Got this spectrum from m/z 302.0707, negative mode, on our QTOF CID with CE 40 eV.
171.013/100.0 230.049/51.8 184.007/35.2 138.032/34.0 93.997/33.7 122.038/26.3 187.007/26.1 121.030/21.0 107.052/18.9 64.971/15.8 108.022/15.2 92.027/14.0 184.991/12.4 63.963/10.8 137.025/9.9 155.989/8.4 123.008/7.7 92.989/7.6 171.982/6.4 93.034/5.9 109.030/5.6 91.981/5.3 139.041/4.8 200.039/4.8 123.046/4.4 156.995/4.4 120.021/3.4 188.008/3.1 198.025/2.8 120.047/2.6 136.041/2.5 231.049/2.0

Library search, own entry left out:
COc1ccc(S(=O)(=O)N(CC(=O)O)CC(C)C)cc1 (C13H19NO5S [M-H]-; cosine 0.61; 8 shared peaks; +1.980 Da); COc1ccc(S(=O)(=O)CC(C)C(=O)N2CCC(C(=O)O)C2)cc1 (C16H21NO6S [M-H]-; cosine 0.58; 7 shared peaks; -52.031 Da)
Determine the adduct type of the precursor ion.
[M-H]-
Which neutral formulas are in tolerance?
C12H17NO6S (+1.0 ppm), C14H14N3O3P (+2.3 ppm), C14H19Cl2NO2 (-4.3 ppm), C9H15F2NO8 (+4.6 ppm); 50 CHNOPSFCl formulas within 10 ppm
Neutral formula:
C12H17NO6S
Major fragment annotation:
230.049 C9H12NO4S-; 184.007 C7H6NO3S-; 171.013 C7H7O3S-; 122.038 C7H6O2-; 93.997 CH4NO2S-
Proposed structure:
COc1cccc(S(=O)(=O)N(C)CCC(=O)O)c1OC
